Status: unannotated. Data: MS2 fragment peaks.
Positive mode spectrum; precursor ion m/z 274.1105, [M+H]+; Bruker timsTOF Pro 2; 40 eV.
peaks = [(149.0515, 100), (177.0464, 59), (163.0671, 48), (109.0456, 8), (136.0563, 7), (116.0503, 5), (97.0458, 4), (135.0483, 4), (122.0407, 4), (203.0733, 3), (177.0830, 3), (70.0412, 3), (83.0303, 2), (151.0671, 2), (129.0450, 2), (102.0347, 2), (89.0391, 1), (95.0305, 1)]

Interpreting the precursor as [M+H]+ gives M = 274.1105 - 1.0073, i.e. 273.1032 Da.
We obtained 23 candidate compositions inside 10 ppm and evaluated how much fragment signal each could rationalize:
C12H19NO4S -0.9 ppm, 90%
C13H12FN5O +2.3 ppm, 99%
C9H20FNO5S -5.1 ppm, 85%
Peak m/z 109.0456 is consistent with C7H6F+, a subformula of C13H12FN5O but not of C12H19NO4S.
The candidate C13H12FN5O wins on explained fragment intensity; error +2.3 ppm, RDBE 10.
Product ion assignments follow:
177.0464 C9H6FN2O+, loss of C4H7N3
163.0671 C9H8FN2+, loss of C4H5N3O
149.0515 C8H6FN2+, loss of C5H7N3O
109.0456 C7H6F+, loss of C6H7N5O; fluorobenzyl
97.0458 C6H6F+, loss of C7H7N5O
Structural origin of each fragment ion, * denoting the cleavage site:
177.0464 *c1nc(-c2ccc(C)cc2F)no1
109.0456 *c1ccc(C)cc1F
97.0458 *c1ccc(*)c(F)c1
ID: n1(CCc2nc(-c3ccc(C)cc3F)no2)cncn1  FORMULA: C13H12FN5O
